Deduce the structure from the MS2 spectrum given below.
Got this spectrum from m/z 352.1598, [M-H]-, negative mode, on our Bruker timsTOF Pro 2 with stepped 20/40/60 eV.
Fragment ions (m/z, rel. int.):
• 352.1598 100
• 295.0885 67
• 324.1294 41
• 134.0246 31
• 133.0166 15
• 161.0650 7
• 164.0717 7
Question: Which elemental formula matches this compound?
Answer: C18H27NO4S
Question: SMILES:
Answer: C1CC(NS(=O)(=O)CC2CCCCC2)c2cc(OCC)ccc2O1
